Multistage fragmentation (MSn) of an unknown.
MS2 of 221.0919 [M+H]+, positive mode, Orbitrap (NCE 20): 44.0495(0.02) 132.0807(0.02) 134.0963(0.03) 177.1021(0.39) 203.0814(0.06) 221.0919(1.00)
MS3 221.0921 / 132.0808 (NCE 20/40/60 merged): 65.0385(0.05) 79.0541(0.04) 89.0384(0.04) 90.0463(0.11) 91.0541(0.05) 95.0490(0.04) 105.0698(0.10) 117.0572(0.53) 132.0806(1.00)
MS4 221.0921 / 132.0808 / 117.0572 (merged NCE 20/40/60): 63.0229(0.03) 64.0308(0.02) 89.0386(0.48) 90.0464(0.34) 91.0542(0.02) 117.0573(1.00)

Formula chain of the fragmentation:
C11H13N2O3+, minus C2H3NO3 gives C9H10N+, minus CH3 gives C8H7N+
{"formula": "C11H12N2O3", "smiles": "Cc1cc(C(=O)O)ccc1N1CCNC1=O"}
